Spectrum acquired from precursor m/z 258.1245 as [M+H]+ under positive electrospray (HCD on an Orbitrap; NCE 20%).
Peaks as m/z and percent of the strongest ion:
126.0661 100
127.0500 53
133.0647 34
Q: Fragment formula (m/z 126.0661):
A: C5H8N3O+
Q: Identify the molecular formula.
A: C14H15N3O2
Q: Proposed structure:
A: Cn1cnc(C(=O)NC2c3ccccc3CC2O)c1
